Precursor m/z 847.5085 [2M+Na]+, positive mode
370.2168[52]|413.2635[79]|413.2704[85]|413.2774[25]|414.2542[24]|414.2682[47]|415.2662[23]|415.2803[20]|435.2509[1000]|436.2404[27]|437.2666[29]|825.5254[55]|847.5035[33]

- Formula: C22H32N6O2
- What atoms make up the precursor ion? C44H64N12NaO4+
- Which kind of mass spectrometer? Bruker timsTOF Pro 2
- Energy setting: 20 eV
- Collision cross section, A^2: 277.7
